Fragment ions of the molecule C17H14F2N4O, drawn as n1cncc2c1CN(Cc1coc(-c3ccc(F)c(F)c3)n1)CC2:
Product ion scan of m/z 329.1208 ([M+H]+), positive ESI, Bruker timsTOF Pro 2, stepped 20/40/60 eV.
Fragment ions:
- 30-100%: 134.072 / 135.080 / 139.036
- 5-30%: 99.024 / 119.030 / 147.036 / 166.047 / 194.042 / 196.057 / 329.121
- 0-5%: 107.061 / 120.056
CCS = 177.9
